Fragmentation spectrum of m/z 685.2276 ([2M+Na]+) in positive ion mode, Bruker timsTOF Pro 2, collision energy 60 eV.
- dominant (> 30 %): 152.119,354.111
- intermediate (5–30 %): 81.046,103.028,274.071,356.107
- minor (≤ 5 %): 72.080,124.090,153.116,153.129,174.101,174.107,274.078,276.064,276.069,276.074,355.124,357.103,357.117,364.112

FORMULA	C16H18ClN5O
SMILES	CCCN(Cc1cc[nH]n1)Cc1nnc(-c2ccccc2Cl)o1
